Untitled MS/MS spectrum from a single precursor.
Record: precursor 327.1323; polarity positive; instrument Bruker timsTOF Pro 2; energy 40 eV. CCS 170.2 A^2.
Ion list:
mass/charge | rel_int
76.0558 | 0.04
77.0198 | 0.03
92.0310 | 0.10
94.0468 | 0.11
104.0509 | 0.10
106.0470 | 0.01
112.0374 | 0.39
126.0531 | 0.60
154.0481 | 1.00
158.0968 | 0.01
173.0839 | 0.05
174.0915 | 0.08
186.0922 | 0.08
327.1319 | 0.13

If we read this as [M+H]+, the neutral should be 327.1323 - 1.0073 = 326.1250 Da.
At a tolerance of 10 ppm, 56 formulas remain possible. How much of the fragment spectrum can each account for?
C11H15FN8O3 -0.3 ppm, 99%
C9H17F3N8S +0.4 ppm, 100%
C16H17F3N2O2 +2.5 ppm, 100%
C9H14F4N8O +7.2 ppm, 100%
Equal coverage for C16H17F3N2O2 and C9H17F3N8S in the MS/MS; the formula we report is C16H17F3N2O2 (+2.5 ppm, RDBE 8).
Reading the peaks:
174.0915 C11H12NO+, loss of C5H6F3NO
173.0839 C11H11NO+, loss of C5H7F3NO
154.0481 C5H7F3NO+, loss of C11H11NO
126.0531 C4H7F3N+, loss of C12H11NO2
112.0374 C3H5F3N+, loss of C13H13NO2
104.0509 C4H7FNO+, loss of C12H11F2NO
94.0468 C3H6F2N+, loss of C13H12FNO2
92.0310 C3H4F2N+, loss of C13H14FNO2
76.0558 C3H7FN+, loss of C13H11F2NO2
Fragment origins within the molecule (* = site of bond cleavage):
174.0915 *Oc1cc(CC)nc2ccccc12
173.0839 *Oc1cc(CC)nc2ccccc12
154.0481 *CC(=O)N(C)CC(F)(F)F
112.0374 *N(C)CC(F)(F)F
The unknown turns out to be 2-[(2-ethylquinolin-4-yl)oxy]-N-methyl-N-(2,2,2-trifluoroethyl)acetamide; its formula is C16H17F3N2O2 and its SMILES is CCc1cc(OCC(=O)N(C)CC(F)(F)F)c2ccccc2n1.
